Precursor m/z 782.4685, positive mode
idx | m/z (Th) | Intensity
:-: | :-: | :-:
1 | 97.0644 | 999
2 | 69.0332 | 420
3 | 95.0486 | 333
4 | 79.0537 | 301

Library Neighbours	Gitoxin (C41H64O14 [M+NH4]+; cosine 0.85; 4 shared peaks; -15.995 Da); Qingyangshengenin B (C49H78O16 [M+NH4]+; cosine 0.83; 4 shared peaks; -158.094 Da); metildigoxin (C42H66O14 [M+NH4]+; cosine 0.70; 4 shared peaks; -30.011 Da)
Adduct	[M+NH4]+
Formula	C41H64O13
Rdbe	10
Name	digitoxin
Smiles	C1CC2C(CCC3(C)C(C4=CC(=O)OC4)CCC23O)C2(C)CCC(OC3CC(O)C(OC4CC(O)C(OC5CC(O)C(O)C(C)O5)C(C)O4)C(C)O3)CC12
Main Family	Plantaginaceae
Instrument	Orbitrap ID-X
Collision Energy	60% (normalized)
